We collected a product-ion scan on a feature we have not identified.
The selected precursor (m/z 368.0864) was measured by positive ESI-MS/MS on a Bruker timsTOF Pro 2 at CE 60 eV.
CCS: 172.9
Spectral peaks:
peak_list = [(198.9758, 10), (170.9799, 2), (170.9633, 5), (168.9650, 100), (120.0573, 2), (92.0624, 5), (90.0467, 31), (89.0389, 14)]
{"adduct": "[M+H]+", "formula": "C17H22BrNO3", "smiles": "O(C)c1ccc(Br)cc1CN1C(C(=O)O)CC2CCCCC21"}
